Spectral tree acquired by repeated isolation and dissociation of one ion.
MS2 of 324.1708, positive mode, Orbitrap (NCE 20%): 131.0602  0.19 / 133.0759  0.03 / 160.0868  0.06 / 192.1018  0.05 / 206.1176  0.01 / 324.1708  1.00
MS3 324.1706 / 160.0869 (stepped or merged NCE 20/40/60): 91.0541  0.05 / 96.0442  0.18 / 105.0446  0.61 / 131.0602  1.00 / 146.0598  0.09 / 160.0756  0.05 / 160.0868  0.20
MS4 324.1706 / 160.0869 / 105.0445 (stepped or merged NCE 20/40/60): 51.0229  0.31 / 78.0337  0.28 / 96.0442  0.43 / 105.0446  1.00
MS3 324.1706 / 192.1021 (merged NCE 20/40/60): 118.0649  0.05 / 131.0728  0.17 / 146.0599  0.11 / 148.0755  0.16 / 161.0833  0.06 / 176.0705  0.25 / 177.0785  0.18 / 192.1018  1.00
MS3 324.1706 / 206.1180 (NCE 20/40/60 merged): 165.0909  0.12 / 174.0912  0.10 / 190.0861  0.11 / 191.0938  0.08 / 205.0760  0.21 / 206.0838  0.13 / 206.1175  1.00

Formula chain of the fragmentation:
C19H22N3O2+, minus C10H12O2 gives C9H10N3+, minus C3H5N gives C6H5N2+
C19H22N3O2+, minus C8H8N2 gives C11H14NO2+
C19H22N3O2+, minus C7H6N2 gives C12H16NO2+
State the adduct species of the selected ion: [M+H]+
What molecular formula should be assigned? C19H21N3O2
Top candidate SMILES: COc1cc2c(cc1OC)CCN(Cc1cn3ccccc3n1)C2
Identity: 2-({imidazo[1,2-a]pyridin-2-yl}methyl)-6,7-dimethoxy-1,2,3,4-tetrahydroisoquinoline
